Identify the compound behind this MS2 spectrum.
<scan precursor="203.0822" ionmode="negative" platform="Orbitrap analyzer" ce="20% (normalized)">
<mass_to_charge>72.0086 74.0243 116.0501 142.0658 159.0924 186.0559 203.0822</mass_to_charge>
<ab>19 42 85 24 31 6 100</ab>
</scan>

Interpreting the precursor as [M-H]- gives M = 203.0822 + 1.0073, i.e. 204.0895 Da.
5 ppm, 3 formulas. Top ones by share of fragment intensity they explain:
C11H12N2O2 -2.0 ppm, 100%
C6H13ClN6 +2.2 ppm, 0%
C6H12F4N2O +4.4 ppm, 0%
Anyone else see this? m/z 116.0501 fits C8H6N- from C11H12N2O2 but nothing from C6H13ClN6.
The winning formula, C11H12N2O2, shows a -2.0 ppm deviation and RDBE 7.
My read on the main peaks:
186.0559 C11H8NO2-, loss of ammonia (H3N)
159.0924 C10H11N2-, loss of carbon dioxide (CO2)
142.0658 C10H8N-, loss of CH3NO2
116.0501 C8H6N-, loss of C3H5NO2
74.0243 C2H4NO2-, loss of C9H7N; glycinate
72.0086 C2H2NO2-, loss of C9H9N
Product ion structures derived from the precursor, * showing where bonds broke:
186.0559 *C(Cc1c[nH]c2ccccc12)C(=O)O
159.0924 *C(N)Cc1c[nH]c2ccccc12
142.0658 *C(*)Cc1c[nH]c2ccccc12
116.0501 *c1c[nH]c2ccccc12
The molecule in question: tryptophan (C11H12N2O2), SMILES c1ccc2c(CC(N)C(=O)O)c[nH]c2c1.
What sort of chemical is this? Indoles and derivatives / Indolyl carboxylic acids and derivatives
Reported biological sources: Atractylodes lancea, Solanum lycopersicum and others
